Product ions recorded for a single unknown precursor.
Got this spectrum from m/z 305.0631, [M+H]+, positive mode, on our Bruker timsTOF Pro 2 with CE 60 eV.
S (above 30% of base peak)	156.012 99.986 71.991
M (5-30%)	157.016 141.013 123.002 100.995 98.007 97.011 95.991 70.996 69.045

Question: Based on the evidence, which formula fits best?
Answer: C11H16N2O4S2
Question: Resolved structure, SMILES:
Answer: COCc1nc(C(=O)NC2(C)CCS(=O)(=O)C2)cs1
Question: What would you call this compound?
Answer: 2-(methoxymethyl)-N-(3-methyl-1,1-dioxo-1lambda6-thiolan-3-yl)-1,3-thiazole-4-carboxamide
